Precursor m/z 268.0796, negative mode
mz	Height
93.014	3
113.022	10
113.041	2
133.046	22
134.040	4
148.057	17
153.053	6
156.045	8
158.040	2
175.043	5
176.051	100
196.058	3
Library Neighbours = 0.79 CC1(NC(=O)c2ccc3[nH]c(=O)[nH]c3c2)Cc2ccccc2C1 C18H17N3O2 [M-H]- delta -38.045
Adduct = [M-H]-
Neutral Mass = 269.0863
Candidate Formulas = C8H11N7O4 (-1.4 ppm), C13H13F2NO3 (+2.0 ppm), C16H12FNO2 (+6.2 ppm), C6H10F3N7O2 (+7.7 ppm), C8H16FN3O4S (+8.6 ppm); 22 CHNOPSFCl formulas within 10 ppm
Formula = C13H13F2NO3
Rdbe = 7
Smiles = O=C(O)CCNC(=O)C1CC1c1cc(F)ccc1F
Instrument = Bruker timsTOF Pro 2
Collision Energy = 40 eV
Ccs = 168.9
